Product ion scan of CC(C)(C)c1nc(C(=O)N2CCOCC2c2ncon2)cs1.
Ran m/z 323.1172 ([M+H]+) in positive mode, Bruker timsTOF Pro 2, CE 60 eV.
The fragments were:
83.991: 26 C3H2NS+, 86.061: 2 C4H8NO+, 111.985: 41 C4H2NOS+, 125.030: 3 C6H7NS+, 140.053: 2 C7H10NS+, 168.048: 100 C8H10NOS+, 186.059: 3
Ion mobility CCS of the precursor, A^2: 173.6
